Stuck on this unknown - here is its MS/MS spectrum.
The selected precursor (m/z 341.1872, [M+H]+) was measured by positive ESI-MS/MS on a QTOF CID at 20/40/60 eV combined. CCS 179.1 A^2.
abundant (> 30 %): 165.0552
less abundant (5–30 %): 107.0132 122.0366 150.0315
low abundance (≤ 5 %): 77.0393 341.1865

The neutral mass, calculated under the [M+H]+ assumption, is 341.1872 - 1.0073 = 340.1799 Da.
The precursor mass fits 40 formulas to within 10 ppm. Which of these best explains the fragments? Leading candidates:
C18H29O4P -1.2 ppm, 100%
C19H29ClO3 -1.8 ppm, 100%
C20H24N2O3 +3.6 ppm, 100%
Fragment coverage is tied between C20H24N2O3 and C18H29O4P; the assignment is C20H24N2O3 (+3.6 ppm, RDBE 10).
Fragments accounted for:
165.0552 C9H9O3+, loss of C11H16N2
150.0315 C8H6O3+, loss of C12H19N2
122.0366 C7H6O2+, loss of C13H19N2O
In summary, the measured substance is c1ccc(OC)c(C(=O)N2CCCC(Nc3ccccc3)C2)c1OC, of composition C20H24N2O3.
